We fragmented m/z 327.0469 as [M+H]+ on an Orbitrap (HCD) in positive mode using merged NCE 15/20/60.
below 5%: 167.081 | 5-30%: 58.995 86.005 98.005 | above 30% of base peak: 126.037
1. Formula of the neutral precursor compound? C13H14N2O4S2
2. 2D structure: C(=O)(O)c1cccc(S(=O)(=O)NC(C)(C)c2nccs2)c1
